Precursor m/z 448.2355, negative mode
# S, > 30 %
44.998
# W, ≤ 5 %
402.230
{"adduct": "[M+HCOO]-", "candidate_formulas": "C24H29N5O (+0.2 ppm), C13H34FN7O4S (-1.0 ppm), C12H32F2N9O2P (-2.9 ppm), C23H33NO5 (+3.5 ppm), C13H31F2N7O5 (+4.5 ppm); 26 CHNOPSFCl formulas within 5 ppm", "formula": "C24H29N5O", "smiles": "Cc1cc(C)ccc1-c1cc2c(N3CCCC(C(=O)NCC4CC4)C3)nccn2n1", "name": "N-(cyclopropylmethyl)-1-[2-(2,4-dimethylphenyl)pyrazolo[1,5-a]pyrazin-4-yl]piperidine-3-carboxamide", "instrument": "Orbitrap ID-X", "collision_energy": "NCE 20%"}
